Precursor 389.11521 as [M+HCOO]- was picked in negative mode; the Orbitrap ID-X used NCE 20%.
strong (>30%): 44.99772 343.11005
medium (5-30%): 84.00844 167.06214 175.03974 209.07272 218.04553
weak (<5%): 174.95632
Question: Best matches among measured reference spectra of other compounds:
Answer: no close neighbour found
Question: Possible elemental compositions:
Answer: C18H17FN2O4 (-0.7 ppm), C12H25ClN2O5S (-0.8 ppm), C15H30Cl2S2 (+1.2 ppm), C13H26ClO6P (+4.2 ppm), C18H20ClF3O (+4.4 ppm); 43 CHNOPSFCl formulas within 5 ppm
Question: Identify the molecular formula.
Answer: C18H17FN2O4
Question: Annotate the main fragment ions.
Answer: 343.11005 C18H16FN2O4-; 209.07272 C10H10FN2O2-; 167.06214 C8H8FN2O-
Question: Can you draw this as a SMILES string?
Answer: O=C(NCc1ccc(F)cc1)NCC(O)c1ccc(-c2ccco2)o1
